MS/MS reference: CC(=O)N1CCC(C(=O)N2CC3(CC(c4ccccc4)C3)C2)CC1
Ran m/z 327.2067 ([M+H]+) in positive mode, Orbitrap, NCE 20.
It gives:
idx	M/Z	norm. int.	label
1	327.2069	100	C20H27N2O2+
2	174.1277	10	C12H16N+
3	157.1009	10	C12H13+
4	154.0860	16	C8H12NO2+
5	129.0696	6	C10H9+
6	126.0910	12	C7H12NO+
7	112.0754	45	C6H10NO+
8	84.0805	4	C5H10N+
